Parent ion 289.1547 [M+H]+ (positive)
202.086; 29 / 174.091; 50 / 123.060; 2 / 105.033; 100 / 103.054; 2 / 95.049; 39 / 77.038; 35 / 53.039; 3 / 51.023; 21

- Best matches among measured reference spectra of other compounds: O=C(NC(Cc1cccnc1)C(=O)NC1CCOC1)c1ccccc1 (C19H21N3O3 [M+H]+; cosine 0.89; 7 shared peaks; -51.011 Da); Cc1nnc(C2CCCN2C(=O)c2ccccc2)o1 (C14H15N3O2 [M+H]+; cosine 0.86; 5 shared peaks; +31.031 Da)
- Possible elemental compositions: C16H20N2O3 (+0.1 ppm), C8H22ClFN6O2 (-0.9 ppm), C13H24ClF3O (+2.2 ppm), C11H21ClN6O (+3.1 ppm), C13H21FN2O4 (-3.9 ppm); 12 CHNOPSFCl formulas within 5 ppm
- What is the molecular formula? C16H20N2O3
- Precursor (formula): C16H21N2O3+
- Fragment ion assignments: 202.086 C12H12NO2+; 174.091 C11H12NO+; 105.033 C7H5O+; 95.049 C6H7O+; 77.038 C6H5+; 51.023 C4H3+
- Molecular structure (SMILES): O=C(C1CCCN1C(=O)c1ccccc1)N1CCOCC1
- Which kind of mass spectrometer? Orbitrap ID-X, MSn scans merged into one pseudo-MS2
- Collision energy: stepped or merged NCE 15/20/40/60
